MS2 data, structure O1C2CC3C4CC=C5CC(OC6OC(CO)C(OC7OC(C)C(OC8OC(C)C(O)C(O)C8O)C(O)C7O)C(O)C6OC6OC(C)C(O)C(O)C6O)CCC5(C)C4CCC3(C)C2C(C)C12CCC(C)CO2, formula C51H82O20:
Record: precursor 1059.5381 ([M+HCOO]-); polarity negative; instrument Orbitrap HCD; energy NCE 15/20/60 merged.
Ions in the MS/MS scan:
above 30% of base peak: [59.0133 [C2H3O2-] 71.0132 [C3H3O2-] 73.0289 [C3H5O2-] 85.0288 [C4H5O2-] 89.0238 [C3H5O3-] 101.0238 [C4H5O3-]]
5-30%: [87.0082 [C3H3O3-] 113.0240 [C5H5O3-]]
